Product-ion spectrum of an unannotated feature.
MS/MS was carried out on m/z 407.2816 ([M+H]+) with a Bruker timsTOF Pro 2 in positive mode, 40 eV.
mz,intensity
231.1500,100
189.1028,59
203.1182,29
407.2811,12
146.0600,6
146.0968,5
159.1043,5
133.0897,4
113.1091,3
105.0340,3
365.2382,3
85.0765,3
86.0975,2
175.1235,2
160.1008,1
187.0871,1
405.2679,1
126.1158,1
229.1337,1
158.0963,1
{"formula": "C25H34N4O", "smiles": "CC(C)N1CCN(c2ccc(C(=O)N3CCN(C)CC3c3ccccc3)cc2)CC1"}
